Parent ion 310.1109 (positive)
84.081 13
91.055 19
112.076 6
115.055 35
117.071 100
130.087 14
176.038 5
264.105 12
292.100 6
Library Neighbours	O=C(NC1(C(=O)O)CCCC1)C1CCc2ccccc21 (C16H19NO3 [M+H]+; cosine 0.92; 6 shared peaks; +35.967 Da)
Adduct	[M+H]+
Candidate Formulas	C15H19NO4S (+0.5 ppm), C17H21Cl2N (-4.8 ppm), C19H11N5 (+7.0 ppm), C13H16FN5OS (-7.6 ppm), C13H18F3NO2S (+8.4 ppm); 42 CHNOPSFCl formulas within 10 ppm
Formula	C15H19NO4S
Fragments	130.087 C6H12NO2+, 117.071 C9H9+, 115.055 C9H7+, 91.055 C7H7+, 84.081 C5H10N+
Smiles	O=C(O)C1CCCN(S(=O)(=O)C2Cc3ccccc3C2)C1
Instrument	Bruker timsTOF Pro 2
Collision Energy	20/40/60 eV combined
Ccs	161.2
